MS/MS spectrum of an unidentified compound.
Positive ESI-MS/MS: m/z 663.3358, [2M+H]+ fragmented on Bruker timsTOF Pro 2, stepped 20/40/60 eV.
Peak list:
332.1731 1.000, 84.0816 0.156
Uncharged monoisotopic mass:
331.1644
Identify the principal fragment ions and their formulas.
332.1731 C16H22N5O3+; 84.0816 C5H10N+
Deduce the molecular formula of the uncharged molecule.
C16H21N5O3
Q: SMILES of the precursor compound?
CCc1nccn1C1CCCN(C(=O)Cn2ccc(=O)[nH]c2=O)C1
